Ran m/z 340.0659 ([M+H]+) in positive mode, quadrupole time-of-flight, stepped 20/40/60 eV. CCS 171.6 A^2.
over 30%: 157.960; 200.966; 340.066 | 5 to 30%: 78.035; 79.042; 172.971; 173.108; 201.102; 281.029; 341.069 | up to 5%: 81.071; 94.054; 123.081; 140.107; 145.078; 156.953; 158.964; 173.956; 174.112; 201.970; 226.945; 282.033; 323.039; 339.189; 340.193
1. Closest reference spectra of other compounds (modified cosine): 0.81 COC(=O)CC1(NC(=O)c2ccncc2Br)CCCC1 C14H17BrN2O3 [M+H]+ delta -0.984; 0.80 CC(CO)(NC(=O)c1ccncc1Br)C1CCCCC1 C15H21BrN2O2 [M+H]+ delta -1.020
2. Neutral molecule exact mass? 339.0582
3. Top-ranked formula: C14H18BrN3O2
4. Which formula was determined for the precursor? C14H19BrN3O2+
5. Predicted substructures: amide, pyridine, aryl bromide
6. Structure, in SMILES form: C1(CC(N)=O)(NC(=O)c2ccncc2Br)CCCCC1
